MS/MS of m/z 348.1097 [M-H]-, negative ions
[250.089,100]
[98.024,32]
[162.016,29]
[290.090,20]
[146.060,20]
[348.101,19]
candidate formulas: C18H23NO2S2 (-0.1 ppm), C13H24ClN5S2 (+2.3 ppm), C12H21Cl2N7O (-4.3 ppm); 41 CHNOPSFCl formulas within 5 ppm
formula: C18H23NO2S2
smiles: CC(O)(CNC(=O)C1(c2cccs2)CCCC1)Cc1ccsc1
instrument: Orbitrap ID-X
collision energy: 30% (normalized)
